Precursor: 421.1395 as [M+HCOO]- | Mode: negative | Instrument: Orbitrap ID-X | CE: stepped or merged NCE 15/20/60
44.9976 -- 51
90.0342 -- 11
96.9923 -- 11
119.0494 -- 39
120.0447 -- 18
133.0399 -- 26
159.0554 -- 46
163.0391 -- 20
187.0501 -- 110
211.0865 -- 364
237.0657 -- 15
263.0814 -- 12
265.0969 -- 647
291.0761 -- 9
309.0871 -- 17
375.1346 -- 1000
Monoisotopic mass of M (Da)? 376.1423
Which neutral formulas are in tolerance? C23H21FN2S (+0.9 ppm), C9H23Cl2FN10O (-1.2 ppm), C22H20N2O4 (-2.7 ppm), C16H25ClF4O3 (-4.1 ppm), C10H26ClFN8S2 (+4.9 ppm); 55 CHNOPSFCl formulas within 5 ppm
Formula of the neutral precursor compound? C22H20N2O4
Product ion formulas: 375.1346 C22H19N2O4-; 265.0969 C16H13N2O2-; 211.0865 C13H11N2O-; 159.0554 C9H7N2O-; 44.9976 CHO2-
Annotated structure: O=C(Nc1cccc(NC(=O)C2C3CC4OC(=O)C2C4C3)c1)c1ccccc1
